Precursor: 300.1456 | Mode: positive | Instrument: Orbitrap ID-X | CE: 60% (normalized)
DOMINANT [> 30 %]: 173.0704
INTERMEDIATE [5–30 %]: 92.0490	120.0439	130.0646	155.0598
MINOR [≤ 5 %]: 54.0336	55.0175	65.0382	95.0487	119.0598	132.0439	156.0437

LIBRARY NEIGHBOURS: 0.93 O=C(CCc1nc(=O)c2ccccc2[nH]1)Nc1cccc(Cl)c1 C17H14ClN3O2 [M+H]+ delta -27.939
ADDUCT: [M+H]+
FORMULA: C15H17N5O2
SMILES: CC(O)Cc1cn(CCc2nc3ccccc3c(=O)[nH]2)nn1
